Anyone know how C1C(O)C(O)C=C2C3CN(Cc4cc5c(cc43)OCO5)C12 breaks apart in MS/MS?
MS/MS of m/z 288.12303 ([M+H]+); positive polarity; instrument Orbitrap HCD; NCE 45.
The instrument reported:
135.04393;46 [C8H7O2+],147.04402;31 [C9H7O2+],162.05497;28 [C9H8NO2+],165.06997;28 [C13H9+],167.08572;27 [C13H11+],174.05495;25 [C10H8NO2+],183.08066;35 [C13H11O+],185.05981;99 [C12H9O2+],193.06491;29 [C14H9O+],195.08063;27 [C14H11O+],199.07541;43 [C13H11O2+],211.07557;37 [C14H11O2+],213.09113;49 [C14H13O2+],223.07564;80 [C15H11O2+],226.08661;24 [C14H12NO2+],241.08616;39 [C15H13O3+],244.09697;24 [C14H14NO3+],252.10208;27 [C16H14NO2+],270.11297;57 [C16H16NO3+],288.12362;100 [C16H18NO4+]
